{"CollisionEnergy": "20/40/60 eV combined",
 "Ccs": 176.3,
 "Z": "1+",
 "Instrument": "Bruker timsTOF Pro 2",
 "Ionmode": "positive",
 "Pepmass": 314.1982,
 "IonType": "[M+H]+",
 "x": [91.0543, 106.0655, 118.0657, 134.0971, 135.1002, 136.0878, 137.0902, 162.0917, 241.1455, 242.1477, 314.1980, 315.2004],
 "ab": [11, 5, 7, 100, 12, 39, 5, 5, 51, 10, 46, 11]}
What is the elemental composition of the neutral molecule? C17H23N5O. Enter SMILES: Cc1nc2n(n1)CC(NC(C(=O)N(C)C)c1ccccc1)CC2. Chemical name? N,N-dimethyl-2-({2-methyl-5H,6H,7H,8H-[1,2,4]triazolo[1,5-a]pyridin-6-yl}amino)-2-phenylacetamide.
